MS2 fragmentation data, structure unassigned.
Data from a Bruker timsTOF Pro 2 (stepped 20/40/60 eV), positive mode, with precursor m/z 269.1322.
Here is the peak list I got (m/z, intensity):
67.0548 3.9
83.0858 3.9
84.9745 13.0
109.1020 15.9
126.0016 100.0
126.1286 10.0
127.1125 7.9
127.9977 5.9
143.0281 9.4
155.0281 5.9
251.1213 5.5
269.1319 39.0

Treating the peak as [M+H]+ leaves a neutral of 269.1322 - 1.0073 = 268.1249 Da.
Entry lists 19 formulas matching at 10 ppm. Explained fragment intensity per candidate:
C13H20N2O2S +1.4 ppm, 97%
C8H21ClN6S +4.6 ppm, 89%
C10H18F2N2O4 +5.4 ppm, 34%
Second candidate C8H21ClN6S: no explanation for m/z 127.1125. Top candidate C13H20N2O2S: C8H15O+.
Looks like C13H20N2O2S is the answer: fragments fit, +1.4 ppm, RDBE 5.
Fragment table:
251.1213 C13H19N2OS+, loss of water (H2O)
155.0281 C6H7N2OS+, loss of C7H14O
143.0281 C5H7N2OS+, loss of C8H14O
127.1125 C8H15O+, loss of C5H6N2OS
126.1286 C8H16N+, loss of C5H5NO2S
126.0016 C5H4NOS+, loss of C8H17NO
109.1020 C8H13+, loss of C5H8N2O2S
83.0858 C6H11+, loss of C7H10N2O2S
67.0548 C5H7+, loss of C8H14N2O2S
Portions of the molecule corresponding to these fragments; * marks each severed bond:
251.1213 *CCC(CNC(=O)c1csnc1C)C(*)C(C)C
155.0281 *CNC(=O)c1csnc1C
143.0281 *NC(=O)c1csnc1C
127.1125 *CC1CCOC1C(C)C
This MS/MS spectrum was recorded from Cc1nscc1C(=O)NCC1CCOC1C(C)C, which has the formula C13H20N2O2S.
Isomers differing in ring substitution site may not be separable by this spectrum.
